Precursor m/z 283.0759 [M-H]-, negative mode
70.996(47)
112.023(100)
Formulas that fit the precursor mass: C12H16N2O4S (+0.3 ppm), C17H13FO3 (-6.0 ppm), C10H15F3N2O2S (+9.0 ppm), C8H12N8O2S (+9.8 ppm); 45 CHNOPSFCl formulas within 10 ppm. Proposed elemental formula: C12H16N2O4S. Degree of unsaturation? 6. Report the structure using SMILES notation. Cc1nc(C)c(C(=O)N2CCOC(CC(=O)O)C2)s1. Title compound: 2-[4-(2,4-dimethyl-1,3-thiazole-5-carbonyl)morpholin-2-yl]acetic acid. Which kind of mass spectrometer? Bruker timsTOF Pro 2. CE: 40 eV. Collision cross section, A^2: 174.3.
